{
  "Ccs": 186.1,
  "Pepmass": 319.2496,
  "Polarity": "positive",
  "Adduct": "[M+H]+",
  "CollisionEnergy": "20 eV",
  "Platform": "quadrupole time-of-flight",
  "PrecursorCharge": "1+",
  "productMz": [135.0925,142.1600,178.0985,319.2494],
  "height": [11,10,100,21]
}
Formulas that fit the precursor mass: C18H30N4O (+1.1 ppm), C17H34O5 (+5.3 ppm), C11H27FN10 (+6.0 ppm), C15H34N4OS (-9.5 ppm), C18H35FOS (+9.6 ppm); 9 CHNOPSFCl formulas within 10 ppm. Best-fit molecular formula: C18H30N4O. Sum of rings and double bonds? 6. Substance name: N-({5H,6H,7H,8H-imidazo[1,2-a]pyridin-2-yl}methyl)-2,3-bis(propan-2-yl)azetidine-1-carboxamide. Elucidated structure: CC(C)C1CN(C(=O)NCc2cn3c(n2)CCCC3)C1C(C)C.
